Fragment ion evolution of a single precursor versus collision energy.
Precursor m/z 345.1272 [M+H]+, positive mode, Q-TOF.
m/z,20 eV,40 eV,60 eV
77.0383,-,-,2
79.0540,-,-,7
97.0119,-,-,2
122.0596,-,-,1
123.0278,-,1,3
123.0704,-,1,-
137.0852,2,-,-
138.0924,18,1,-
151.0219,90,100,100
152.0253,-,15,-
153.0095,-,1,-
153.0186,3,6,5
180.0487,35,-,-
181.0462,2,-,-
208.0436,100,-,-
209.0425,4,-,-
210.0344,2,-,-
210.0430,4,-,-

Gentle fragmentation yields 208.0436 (C10H10NO2S+) as the main ion, while stronger fragmentation makes 151.0219 (C8H7OS+) the main ion.
{"formula": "C18H20N2O3S", "smiles": "N(CC(=O)Nc1cc(C)ccc1OC)C(=O)c1cc2c(s1)CCC2"}
